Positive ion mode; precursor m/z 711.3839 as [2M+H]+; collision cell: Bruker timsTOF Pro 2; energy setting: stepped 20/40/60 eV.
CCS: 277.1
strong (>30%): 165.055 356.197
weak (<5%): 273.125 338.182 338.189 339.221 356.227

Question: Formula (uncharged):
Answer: C20H25N3O3
Question: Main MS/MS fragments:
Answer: 356.197 C20H26N3O3+; 165.055 C9H9O3+
Question: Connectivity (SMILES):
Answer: N1(C(=O)c2ccc(OC)cc2OC)CCC(NCc2ccccn2)CC1
